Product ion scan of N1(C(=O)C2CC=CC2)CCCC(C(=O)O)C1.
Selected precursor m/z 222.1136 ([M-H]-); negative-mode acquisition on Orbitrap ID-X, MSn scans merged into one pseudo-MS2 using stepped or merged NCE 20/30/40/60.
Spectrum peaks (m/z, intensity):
222.1132[64] [C12H16NO3-] | 178.1234[49] [C11H16NO-] | 128.0714[100] [C6H10NO2-] | 110.0610[6] [C6H8NO-] | 41.9982[7] [CNO-]
